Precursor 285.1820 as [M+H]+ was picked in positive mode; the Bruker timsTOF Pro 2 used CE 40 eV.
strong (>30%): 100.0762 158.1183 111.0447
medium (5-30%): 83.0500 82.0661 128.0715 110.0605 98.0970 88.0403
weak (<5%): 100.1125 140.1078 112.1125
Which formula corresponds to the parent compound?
C14H24N2O4
SMILES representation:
CC1CCCCN1C(=O)COC(=O)CCCCC(N)=O
